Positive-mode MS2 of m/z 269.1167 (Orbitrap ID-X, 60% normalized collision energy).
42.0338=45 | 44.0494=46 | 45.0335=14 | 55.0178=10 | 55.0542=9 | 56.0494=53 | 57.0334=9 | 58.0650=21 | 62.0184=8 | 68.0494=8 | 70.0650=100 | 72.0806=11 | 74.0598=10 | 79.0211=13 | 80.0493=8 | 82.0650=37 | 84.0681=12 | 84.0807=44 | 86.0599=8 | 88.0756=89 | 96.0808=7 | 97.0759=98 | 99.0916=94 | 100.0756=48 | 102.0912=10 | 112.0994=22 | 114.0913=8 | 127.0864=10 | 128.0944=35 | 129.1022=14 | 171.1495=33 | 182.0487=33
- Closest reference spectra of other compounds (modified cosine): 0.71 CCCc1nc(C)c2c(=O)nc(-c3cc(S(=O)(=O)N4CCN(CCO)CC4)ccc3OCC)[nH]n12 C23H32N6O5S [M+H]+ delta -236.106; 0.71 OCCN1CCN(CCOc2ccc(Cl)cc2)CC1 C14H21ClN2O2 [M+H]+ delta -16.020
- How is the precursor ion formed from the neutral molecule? [M+H]+
- Possible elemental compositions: C9H20N2O5S (+0.5 ppm), C12H17ClN4O (+1.2 ppm), C17H16O3 (-1.9 ppm), C9H18ClFN4O2 (-3.0 ppm), C10H16N6OS (-4.5 ppm); 13 CHNOPSFCl formulas within 5 ppm
- Formula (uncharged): C9H20N2O5S
- Major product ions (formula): 99.0916 C5H11N2+, 97.0759 C5H9N2+, 70.0650 C4H8N+
- What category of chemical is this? Piperazines
- Anyone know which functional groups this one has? alcohol; tertiary amine; sulfonic acid; piperazine
- Structure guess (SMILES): O=S(=O)(O)CC(O)CN1CCN(CCO)CC1
- Structure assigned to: HEPPSO
